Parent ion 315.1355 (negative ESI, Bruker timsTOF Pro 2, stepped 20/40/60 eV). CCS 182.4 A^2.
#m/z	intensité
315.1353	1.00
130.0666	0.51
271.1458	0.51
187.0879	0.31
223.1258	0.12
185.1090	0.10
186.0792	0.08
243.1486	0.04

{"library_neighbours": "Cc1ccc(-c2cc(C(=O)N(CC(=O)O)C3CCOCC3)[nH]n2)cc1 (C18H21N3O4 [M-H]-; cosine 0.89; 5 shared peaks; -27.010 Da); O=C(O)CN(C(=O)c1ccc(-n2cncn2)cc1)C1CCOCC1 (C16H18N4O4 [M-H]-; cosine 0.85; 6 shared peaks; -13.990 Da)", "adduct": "[M-H]-", "formula": "C17H20N2O4", "precursor_ion": "C17H19N2O4-", "fragments": "271.1458 C16H19N2O2-; 223.1258 C15H15N2-; 187.0879 C11H11N2O-; 185.1090 C12H13N2-; 130.0666 C9H8N-", "smiles": "Cn1ccc2c(C(=O)N(CC(=O)O)C3CCOCC3)cccc21"}
